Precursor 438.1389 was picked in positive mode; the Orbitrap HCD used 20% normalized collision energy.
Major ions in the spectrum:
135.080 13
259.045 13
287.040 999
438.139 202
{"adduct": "[M+H]+", "neutral_mass": "437.1322", "formula": "C22H20FN5O2S", "fragments": "287.040 C13H8FN4OS+", "smiles": "COc1ccccc1CCNC(=O)CSc1nnc2ccc(-c3ccc(F)cc3)nn12"}
